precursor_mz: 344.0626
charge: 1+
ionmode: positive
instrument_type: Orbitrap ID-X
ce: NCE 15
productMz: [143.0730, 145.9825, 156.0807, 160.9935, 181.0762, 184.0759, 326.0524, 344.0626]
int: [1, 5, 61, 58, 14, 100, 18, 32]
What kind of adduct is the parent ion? [M+H]+
What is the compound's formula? C17H14ClN3OS
Fragment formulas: 326.0524 C17H13ClN3S+, 184.0759 C12H10NO+, 181.0762 C12H9N2+, 160.9935 C5H6ClN2S+, 156.0807 C11H10N+
Anyone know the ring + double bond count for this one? 12
What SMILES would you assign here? O=C(CNc1cccc2ccccc12)NN=Cc1ccc(Cl)s1
